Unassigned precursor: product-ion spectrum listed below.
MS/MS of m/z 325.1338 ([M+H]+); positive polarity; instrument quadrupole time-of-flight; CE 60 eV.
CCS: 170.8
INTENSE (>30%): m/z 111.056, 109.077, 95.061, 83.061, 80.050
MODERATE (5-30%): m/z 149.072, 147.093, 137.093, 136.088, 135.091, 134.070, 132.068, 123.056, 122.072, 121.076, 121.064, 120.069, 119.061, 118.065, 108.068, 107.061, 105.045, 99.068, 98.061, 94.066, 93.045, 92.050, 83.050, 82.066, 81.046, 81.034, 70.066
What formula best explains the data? C14H20N4O3S. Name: 1-(1-cyanocyclopropyl)-N-[(2R,3S)-2-(1-methyl-1H-pyrazol-4-yl)oxan-3-yl]methanesulfonamide. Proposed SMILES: C1(C#N)(CS(=O)(=O)NC2CCCOC2c2cnn(C)c2)CC1.
